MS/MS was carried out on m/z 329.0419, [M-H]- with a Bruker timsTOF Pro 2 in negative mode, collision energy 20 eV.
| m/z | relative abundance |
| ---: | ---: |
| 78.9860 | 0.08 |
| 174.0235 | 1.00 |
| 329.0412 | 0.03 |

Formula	C13H12F2N2O4S
Precursor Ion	C13H11F2N2O4S-
Fragments	174.0235 C6H8NO3S-, 78.9860 CH3O2S-
Groups	amide; sulfone; benzene ring; aryl fluoride
Smiles	Cc1cc(CS(=O)(=O)CC(=O)Nc2ccc(F)cc2F)on1
Name	N-(2,4-difluorophenyl)-2-[(3-methyl-1,2-oxazol-5-yl)methanesulfonyl]acetamide
